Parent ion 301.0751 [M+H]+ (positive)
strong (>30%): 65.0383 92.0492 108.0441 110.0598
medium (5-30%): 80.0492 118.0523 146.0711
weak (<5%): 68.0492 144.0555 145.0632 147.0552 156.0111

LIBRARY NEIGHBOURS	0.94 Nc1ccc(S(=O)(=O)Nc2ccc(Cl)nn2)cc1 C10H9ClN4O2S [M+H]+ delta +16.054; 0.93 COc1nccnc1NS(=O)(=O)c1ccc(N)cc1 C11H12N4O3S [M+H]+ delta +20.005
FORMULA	C14H12N4O2S
FRAGMENTS	156.0111 C6H6NO2S+, 146.0711 C8H8N3+, 145.0632 C8H7N3+, 144.0555 C8H6N3+, 92.0492 C6H6N+
CLASS	Organoheterocyclic compounds > Diazanaphthalenes > Benzodiazines
GROUPS	aniline nitrogen, sulfonamide, benzene ring
SMILES	Nc1ccc(S(=O)(=O)Nc2cnc3ccccc3n2)cc1
NAME	sulfaquinoxaline
INSTRUMENT	Orbitrap ID-X
COLLISION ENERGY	NCE 60%
